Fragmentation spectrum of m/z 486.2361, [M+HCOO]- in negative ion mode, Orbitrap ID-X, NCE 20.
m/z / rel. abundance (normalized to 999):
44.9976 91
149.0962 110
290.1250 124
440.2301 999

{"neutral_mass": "441.2376", "formula": "C23H31N5O4", "fragments": "440.2301 C23H30N5O4-; 290.1250 C13H16N5O3-", "groups": "alcohol, benzene ring, pyrrolidine, imidazole, pyrimidine", "smiles": "Cc1ccc(C(C)C)c(OCC(O)Cn2c(N3CCCC3)nc3c2c(=O)[nH]c(=O)n3C)c1"}
